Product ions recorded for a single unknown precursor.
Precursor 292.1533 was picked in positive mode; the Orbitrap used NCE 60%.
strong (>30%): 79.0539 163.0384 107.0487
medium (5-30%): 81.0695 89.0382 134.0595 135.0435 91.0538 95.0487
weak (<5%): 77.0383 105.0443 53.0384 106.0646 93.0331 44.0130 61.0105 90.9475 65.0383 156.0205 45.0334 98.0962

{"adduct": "[M+H]+", "neutral_mass": "291.1471", "precursor_ion": "C16H22NO4+", "fragments": "163.0384 C9H7O3+, 107.0487 C7H7O+, 79.0539 C6H7+", "diagnostic_ions": "91.0538 = benzyl/tropylium, 77.0383 = phenyl", "formula": "C16H21NO4", "smiles": "COC1CCCCC1NC(=O)c1cccc(CC(=O)O)c1"}
